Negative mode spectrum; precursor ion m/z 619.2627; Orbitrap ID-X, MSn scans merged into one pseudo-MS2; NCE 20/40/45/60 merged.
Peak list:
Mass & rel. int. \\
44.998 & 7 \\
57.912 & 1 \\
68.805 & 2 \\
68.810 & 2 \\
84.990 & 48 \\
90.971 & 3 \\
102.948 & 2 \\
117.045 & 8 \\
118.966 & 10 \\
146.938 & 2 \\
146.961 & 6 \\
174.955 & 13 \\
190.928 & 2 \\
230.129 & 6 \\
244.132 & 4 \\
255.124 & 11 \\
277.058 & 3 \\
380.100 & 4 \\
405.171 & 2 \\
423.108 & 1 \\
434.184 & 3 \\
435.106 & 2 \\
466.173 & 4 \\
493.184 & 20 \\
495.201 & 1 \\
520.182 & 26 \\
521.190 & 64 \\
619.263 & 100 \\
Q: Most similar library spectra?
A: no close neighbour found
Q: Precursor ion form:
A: [M-H]-
Q: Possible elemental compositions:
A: C27H36F3N10O2P (-2.0 ppm), C30H48Cl2FN2O4P (-2.1 ppm), C24H42Cl2N10O5 (-2.7 ppm), C33H35F3N6O3 (-3.7 ppm); 323 CHNOPSFCl formulas within 5 ppm
Q: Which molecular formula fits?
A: C33H35F3N6O3
Q: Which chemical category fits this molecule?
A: Organoheterocyclic compounds > Benzimidazoles
Q: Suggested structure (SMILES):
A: CC(C)CCNC(=O)c1ccc2c(c1)nc(Nc1n[nH]c3ccc(-c4ccccc4OC(F)(F)F)cc13)n2C1CCC(O)CC1
Q: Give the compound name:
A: IRAK inhibitor 4
